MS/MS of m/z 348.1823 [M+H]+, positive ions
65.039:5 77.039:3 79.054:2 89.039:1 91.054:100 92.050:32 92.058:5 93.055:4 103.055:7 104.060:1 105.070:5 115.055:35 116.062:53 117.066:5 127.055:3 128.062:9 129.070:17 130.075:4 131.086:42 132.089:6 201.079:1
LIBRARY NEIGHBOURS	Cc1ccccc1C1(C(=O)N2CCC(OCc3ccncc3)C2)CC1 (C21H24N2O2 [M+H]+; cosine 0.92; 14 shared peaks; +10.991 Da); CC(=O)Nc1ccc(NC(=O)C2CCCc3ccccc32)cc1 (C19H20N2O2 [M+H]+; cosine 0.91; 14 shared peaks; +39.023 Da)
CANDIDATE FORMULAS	C20H21N5O (+1.2 ppm), C11H27ClFN5O4 (+4.2 ppm), C16H27ClFN3O2 (-7.4 ppm); 40 CHNOPSFCl formulas within 10 ppm
FORMULA	C20H21N5O
DIAGNOSTIC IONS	91.054 = benzyl/tropylium; 77.039 = phenyl
SMILES	n1cc(NC(=O)NCc2ccc(C3CC3)cc2)cn1Cc1ccccn1
INSTRUMENT	Bruker timsTOF Pro 2
COLLISION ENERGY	60 eV
CCS	191.4
